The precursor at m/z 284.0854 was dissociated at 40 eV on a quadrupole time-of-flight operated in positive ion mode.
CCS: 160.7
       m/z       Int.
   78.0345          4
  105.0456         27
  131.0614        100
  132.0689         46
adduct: [M+H]+
formula: C15H13N3OS
smiles: NC(=O)c1ccc(SCc2cn3ccccc3n2)cc1
